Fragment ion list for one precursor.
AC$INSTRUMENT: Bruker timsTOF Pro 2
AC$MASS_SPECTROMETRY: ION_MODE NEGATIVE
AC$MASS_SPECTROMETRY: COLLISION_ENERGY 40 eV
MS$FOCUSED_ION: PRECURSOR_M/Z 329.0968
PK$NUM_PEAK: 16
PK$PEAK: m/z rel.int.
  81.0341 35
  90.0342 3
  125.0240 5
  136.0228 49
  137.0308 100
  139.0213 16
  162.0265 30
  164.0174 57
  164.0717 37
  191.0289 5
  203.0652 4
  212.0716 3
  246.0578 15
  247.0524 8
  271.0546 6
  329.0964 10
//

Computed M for [M-H]-: 329.0968 + 1.0073 = 330.1041
Against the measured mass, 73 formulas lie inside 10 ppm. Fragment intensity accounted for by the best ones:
C17H18N2O3S +0.8 ppm, 98%
C12H19ClN6OS +3.4 ppm, 100%
C11H19N6O2PS +3.9 ppm, 100%
C13H17F2N4O2P -5.0 ppm, 98%
The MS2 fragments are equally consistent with C17H18N2O3S and with C12H19ClN6OS; C17H18N2O3S is the formula (+0.8 ppm, RDBE 10).
Key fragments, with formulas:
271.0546 C14H11N2O2S-, loss of C3H6O
246.0578 C13H12NO2S-, loss of C4H5NO
164.0174 C8H6NOS-, loss of C9H11NO2
162.0265 C8H6N2S-, loss of C9H11O3
137.0308 C7H7NS-, loss of C10H10NO3
136.0228 C7H6NS-, loss of C10H11NO3
81.0341 C5H5O-, loss of C12H12N2O2S
Which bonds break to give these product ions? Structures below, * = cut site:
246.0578 *c1c(NC(=O)c2occc2C)sc2c1CCC2
137.0308 *Nc1sc2c(c1*)CCC2
136.0228 *Nc1sc2c(c1*)CCC2
81.0341 *c1occc1C
Assigned: N-[3-(cyclopropylcarbamoyl)-4H,5H,6H-cyclopenta[b]thiophen-2-yl]-3-methylfuran-2-carboxamide / C17H18N2O3S / Cc1ccoc1C(=O)Nc1sc2c(c1C(=O)NC1CC1)CCC2
